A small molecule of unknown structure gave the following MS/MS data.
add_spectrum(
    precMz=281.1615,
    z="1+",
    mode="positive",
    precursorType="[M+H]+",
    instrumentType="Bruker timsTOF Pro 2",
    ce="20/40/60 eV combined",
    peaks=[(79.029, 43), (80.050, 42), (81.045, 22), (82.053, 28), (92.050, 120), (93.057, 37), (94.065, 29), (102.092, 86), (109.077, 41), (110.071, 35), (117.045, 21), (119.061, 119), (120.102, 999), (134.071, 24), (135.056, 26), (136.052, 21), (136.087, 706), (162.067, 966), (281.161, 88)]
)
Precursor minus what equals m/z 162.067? C5H13NO2. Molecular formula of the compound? C13H20N4O3. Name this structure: 1-(6-cyclopropylpyridazin-3-yl)-3-[3-hydroxy-2-(hydroxymethyl)-2-methylpropyl]urea. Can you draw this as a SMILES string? CC(CO)(CO)CNC(=O)Nc1ccc(C2CC2)nn1.
